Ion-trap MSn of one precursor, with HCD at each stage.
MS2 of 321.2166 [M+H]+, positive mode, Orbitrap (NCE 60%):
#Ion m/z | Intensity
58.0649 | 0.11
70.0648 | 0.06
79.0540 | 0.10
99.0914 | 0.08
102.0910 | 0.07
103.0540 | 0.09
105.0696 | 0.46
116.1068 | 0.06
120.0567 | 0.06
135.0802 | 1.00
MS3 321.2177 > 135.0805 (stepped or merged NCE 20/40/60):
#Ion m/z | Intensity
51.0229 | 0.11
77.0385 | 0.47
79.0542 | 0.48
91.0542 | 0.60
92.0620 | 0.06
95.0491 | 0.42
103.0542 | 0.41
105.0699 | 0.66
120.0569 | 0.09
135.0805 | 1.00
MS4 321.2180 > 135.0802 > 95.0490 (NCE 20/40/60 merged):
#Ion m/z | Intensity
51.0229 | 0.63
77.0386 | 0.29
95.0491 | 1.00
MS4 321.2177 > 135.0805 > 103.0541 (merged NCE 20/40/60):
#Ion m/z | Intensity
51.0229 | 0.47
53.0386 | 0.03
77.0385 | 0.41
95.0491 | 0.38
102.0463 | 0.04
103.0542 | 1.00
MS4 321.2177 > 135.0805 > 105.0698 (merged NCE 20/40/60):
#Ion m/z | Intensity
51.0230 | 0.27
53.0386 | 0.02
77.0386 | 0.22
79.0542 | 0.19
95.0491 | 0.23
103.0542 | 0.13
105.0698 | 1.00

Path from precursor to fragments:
C18H29N2O3+ -(C9H18N2O2)-> C9H11O+ -(C3H4)-> C6H7O+
C18H29N2O3+ -(C9H18N2O2)-> C9H11O+ -(CH4O)-> C8H7+
C18H29N2O3+ -(C9H18N2O2)-> C9H11O+ -(CH2O)-> C8H9+
Formula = C18H28N2O3
Smiles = C(COC)N1CCCN(C(=O)C(C)c2cccc(OC)c2)CC1
